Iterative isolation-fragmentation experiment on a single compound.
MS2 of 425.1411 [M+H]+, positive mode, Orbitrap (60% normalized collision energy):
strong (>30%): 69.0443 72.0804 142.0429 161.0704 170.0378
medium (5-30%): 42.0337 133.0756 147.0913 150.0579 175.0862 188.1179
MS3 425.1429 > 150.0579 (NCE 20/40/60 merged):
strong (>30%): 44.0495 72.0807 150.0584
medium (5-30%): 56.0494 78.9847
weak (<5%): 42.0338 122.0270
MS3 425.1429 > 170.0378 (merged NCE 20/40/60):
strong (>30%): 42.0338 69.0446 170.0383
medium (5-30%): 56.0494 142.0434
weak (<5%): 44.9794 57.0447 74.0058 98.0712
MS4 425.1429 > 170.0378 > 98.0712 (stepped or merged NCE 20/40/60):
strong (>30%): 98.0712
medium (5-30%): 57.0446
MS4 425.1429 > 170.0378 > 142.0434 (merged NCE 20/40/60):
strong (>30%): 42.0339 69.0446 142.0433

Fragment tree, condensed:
C17H25N6O3S2+ -(C12H13N5OS)-> C5H12NO2S+
C17H25N6O3S2+ -(C11H17N3O2S)-> C6H8N3OS+ -(C2OS)-> C4H8N3+
C17H25N6O3S2+ -(C11H17N3O2S)-> C6H8N3OS+ -(CO)-> C5H8N3S+
Elemental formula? C17H24N6O3S2
Which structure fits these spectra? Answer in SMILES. Cc1nnc(SCC(=O)Nc2ccccc2N2CCN(S(C)(=O)=O)CC2)n1C
